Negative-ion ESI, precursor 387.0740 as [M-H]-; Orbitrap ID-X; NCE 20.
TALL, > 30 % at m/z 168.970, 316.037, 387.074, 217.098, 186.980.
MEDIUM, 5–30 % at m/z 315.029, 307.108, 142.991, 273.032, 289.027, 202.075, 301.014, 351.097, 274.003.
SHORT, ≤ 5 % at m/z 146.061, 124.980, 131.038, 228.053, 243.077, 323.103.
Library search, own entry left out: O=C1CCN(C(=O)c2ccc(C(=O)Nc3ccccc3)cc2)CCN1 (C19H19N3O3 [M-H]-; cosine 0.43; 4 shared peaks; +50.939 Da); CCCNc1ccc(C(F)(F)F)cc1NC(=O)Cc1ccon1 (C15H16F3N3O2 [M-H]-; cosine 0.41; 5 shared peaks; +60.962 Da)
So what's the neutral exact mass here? 388.0826
Which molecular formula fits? C19H17ClN2O5
What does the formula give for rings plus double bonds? 12
Top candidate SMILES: CCNC(=O)c1noc(-c2cc(Cl)c(O)cc2O)c1-c1ccc(OC)cc1
